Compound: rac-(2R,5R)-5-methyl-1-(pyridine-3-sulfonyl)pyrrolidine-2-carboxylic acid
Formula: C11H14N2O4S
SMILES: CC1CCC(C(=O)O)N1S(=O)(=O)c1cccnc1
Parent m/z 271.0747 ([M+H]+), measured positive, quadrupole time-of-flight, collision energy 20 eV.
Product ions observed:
DOMINANT [>30%]: 271.076 [C11H15N2O4S+], 128.071 [C6H10NO2+]
INTERMEDIATE [5-30%]: 225.070 [C10H13N2O2S+], 144.012 [C5H6NO2S+]
MINOR [<5%]: 82.066 [C5H8N+]
Ion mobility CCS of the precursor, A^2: 156.5
